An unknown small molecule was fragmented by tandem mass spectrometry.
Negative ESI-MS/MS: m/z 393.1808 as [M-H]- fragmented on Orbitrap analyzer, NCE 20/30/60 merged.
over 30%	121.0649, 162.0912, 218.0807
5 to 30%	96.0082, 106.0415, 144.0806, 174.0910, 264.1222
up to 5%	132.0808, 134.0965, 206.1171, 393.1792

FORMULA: C23H26N2O4
GROUPS: ester; amide; benzene ring; indole
SMILES: CCOC(=O)C(Cc1c[nH]c2ccccc12)NC(=O)COc1ccc(CC)cc1
